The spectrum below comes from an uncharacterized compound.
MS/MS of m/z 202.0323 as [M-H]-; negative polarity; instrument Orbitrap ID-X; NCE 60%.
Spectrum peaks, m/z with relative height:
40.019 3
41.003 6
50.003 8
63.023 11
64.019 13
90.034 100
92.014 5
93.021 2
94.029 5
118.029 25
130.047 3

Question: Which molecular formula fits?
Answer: C8H7F2NO3
Question: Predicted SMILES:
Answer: O=C(O)c1ccn(CC(F)F)c(=O)c1
